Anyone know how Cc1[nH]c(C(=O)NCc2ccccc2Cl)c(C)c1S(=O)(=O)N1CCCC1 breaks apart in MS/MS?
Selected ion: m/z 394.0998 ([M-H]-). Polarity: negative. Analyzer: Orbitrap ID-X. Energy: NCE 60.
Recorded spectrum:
41.9979 [14](CNO-) 63.9617 [27](O2S-) 64.0185 [11] 79.9566 [8](O3S-) 94.0653 [11](C6H8N-) 96.0446 [10] 109.0524 [18] 123.0553 [9] 135.0553 [35](C7H7N2O-) 157.0189 [29] 167.0447 [8] 182.0142 [9] 249.0419 [8] 259.0624 [52](C14H12ClN2O-) 260.0703 [100] 276.0652 [25]
